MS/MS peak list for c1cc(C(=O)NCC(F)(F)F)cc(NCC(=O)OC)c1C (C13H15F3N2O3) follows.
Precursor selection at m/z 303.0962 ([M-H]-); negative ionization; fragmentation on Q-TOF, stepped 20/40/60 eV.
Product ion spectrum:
103.996	191
124.001	127
146.061	259
211.051	138
231.058	212
251.063	121
271.070	999
303.097	200
